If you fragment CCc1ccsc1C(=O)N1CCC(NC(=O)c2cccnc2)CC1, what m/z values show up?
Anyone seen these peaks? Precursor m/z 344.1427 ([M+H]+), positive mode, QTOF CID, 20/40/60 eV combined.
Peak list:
peakList = [(77.039, 0.046), (97.011, 0.058), (111.027, 0.126), (121.011, 0.021), (139.022, 1.000), (141.019, 0.047), (344.143, 0.103)]
CCS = 182.4
